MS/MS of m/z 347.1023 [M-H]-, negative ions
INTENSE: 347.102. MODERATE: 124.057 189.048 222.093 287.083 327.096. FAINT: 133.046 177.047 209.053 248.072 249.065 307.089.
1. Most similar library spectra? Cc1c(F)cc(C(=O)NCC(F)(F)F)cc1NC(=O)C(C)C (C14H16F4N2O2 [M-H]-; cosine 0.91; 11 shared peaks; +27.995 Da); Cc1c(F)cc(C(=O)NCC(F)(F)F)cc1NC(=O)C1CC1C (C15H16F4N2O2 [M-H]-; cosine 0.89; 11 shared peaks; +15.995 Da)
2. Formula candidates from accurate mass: C15H16F4N2O3 (-0.4 ppm), C14H24Cl2F2O3 (+7.2 ppm), C10H17ClN8O4 (+9.9 ppm); 99 CHNOPSFCl formulas within 10 ppm
3. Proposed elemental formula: C15H16F4N2O3
4. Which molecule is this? N-{3-fluoro-2-methyl-5-[(2,2,2-trifluoroethyl)carbamoyl]phenyl}oxolane-2-carboxamide
5. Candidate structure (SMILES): Cc1c(F)cc(C(=O)NCC(F)(F)F)cc1NC(=O)C1CCCO1
6. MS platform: Bruker timsTOF Pro 2
7. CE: 20/40/60 eV combined
8. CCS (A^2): 174.1
